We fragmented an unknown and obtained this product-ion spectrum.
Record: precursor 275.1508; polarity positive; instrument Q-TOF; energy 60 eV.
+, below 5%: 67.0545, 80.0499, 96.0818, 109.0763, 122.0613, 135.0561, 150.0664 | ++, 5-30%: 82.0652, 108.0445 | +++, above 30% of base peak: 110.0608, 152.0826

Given [M+H]+, one obtains M = 275.1508 - 1.0073 = 274.1435 Da.
10 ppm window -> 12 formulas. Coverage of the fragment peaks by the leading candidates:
C14H18N4O2 +2.0 ppm, 100%
C11H19FN4O3 -2.2 ppm, 99%
C12H23N2O3P -4.0 ppm, 99%
Top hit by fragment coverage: C14H18N4O2 [+2.0 ppm, RDBE 8]
Major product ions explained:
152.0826 C7H10N3O+, loss of C7H9NO
110.0608 C6H8NO+, loss of C8H11N3O
108.0445 C6H6NO+, loss of C8H13N3O
82.0652 C5H8N+, loss of C9H11N3O2
80.0499 C5H6N+, loss of C9H13N3O2
Spectrum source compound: Nc1nc(O)cc(C2CCN(C(=O)C3CC=CC3)C2)n1, C14H18N4O2.
